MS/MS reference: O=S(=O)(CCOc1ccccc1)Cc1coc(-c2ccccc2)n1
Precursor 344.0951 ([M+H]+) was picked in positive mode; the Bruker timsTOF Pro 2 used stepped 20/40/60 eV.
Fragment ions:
strong (>30%): 103.055 [C8H7+] 158.060 [C10H8NO+]
medium (5-30%): 77.038 [C6H5+] 130.065 [C9H8N+] 344.096 [C18H18NO4S+]
Ion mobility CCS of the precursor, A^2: 174.7
